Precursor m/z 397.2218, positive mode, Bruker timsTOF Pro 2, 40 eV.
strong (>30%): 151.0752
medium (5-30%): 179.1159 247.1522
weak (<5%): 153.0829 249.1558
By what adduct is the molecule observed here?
[M+Na]+
Elemental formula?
C20H30N4O3
Resolved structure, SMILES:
COc1ccc(CN2CCN(Cc3noc(C(C)(C)C)n3)CC2)cc1OC
Name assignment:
1-[(5-tert-butyl-1,2,4-oxadiazol-3-yl)methyl]-4-[(3,4-dimethoxyphenyl)methyl]piperazine
